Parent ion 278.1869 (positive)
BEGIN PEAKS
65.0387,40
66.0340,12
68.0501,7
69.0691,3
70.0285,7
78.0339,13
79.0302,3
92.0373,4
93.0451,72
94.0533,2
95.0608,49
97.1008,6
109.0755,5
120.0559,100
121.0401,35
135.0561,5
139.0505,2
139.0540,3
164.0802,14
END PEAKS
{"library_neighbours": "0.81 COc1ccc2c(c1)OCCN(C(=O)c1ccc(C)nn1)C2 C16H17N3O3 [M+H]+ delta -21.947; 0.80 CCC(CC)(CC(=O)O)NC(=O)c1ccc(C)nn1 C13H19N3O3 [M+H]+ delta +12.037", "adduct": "[M+H]+", "candidate_formulas": "C12H24FN3O3 (-2.0 ppm), C15H23N3O2 (+2.2 ppm), C14H28ClNO2 (-4.4 ppm), C10H24ClN7 (+5.2 ppm), C8H20FN9O (+7.7 ppm); 7 CHNOPSFCl formulas within 10 ppm", "formula": "C15H23N3O2", "fragments": "164.0802 C8H10N3O+, 121.0401 C6H5N2O+, 120.0559 C6H6N3+, 95.0608 C5H7N2+, 93.0451 C5H5N2+", "smiles": "OCCN(CC1CCCCC1)C(=O)c1ccc(C)nn1", "instrument": "Bruker timsTOF Pro 2", "collision_energy": "60 eV", "ccs": "169.9"}
